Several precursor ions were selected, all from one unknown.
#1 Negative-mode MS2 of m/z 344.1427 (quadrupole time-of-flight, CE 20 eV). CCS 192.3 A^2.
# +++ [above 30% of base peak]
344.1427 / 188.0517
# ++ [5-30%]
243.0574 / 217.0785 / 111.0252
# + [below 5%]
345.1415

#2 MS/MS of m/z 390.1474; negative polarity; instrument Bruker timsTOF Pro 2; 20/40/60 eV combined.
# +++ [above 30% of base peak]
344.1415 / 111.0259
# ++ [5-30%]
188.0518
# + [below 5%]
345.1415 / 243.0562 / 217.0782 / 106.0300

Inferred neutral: 345.1500 from 344.1427 as [M-H]-; 345.1492 from 390.1474 as [M+HCOO]-
FORMULA	C18H20FN3O3
FRAGMENTS	from the [M-H]- precursor, 243.0574 C13H8FN2O2-, 217.0785 C12H10FN2O-, 188.0517 C11H7FNO-, 111.0252 C6H4FO-
SMILES	O=C(NCc1ccc(Oc2ccc(F)cc2)nc1)NCC1CCOC1
